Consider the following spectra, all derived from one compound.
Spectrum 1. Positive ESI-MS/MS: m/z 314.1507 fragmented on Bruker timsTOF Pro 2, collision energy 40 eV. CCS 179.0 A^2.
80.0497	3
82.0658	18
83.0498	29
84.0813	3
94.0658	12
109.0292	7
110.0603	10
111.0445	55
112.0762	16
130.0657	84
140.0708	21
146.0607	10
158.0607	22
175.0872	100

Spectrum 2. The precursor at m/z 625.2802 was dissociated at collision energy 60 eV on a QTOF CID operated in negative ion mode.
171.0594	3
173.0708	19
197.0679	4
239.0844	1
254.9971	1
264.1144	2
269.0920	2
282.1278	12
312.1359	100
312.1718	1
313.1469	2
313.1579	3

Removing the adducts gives 313.1434 from 314.1507 as [M+H]+, 313.1437 from 625.2802 as [2M-H]-.
Identify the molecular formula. C17H19N3O3. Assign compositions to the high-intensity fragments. from the [2M-H]- precursor, 312.1359 C17H18N3O3-; 173.0708 C10H9N2O-. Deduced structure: O=C(NCc1cc(=O)[nH]c2ccccc12)C12CNCC1COC2.
